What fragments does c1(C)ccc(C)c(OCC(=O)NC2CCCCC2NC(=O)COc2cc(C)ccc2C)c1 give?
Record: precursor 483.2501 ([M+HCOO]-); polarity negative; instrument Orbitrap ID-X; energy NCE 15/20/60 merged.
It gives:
s, above 30% of base peak: 121.065 [C8H9O-] 437.243 [C26H33N2O4-]
m, 5-30%: 44.998 120.081 [C8H10N-] 179.070
w, below 5%: 178.086 [C10H12NO2-] 275.175 [C16H23N2O2-] 315.169 [C18H23N2O3-]
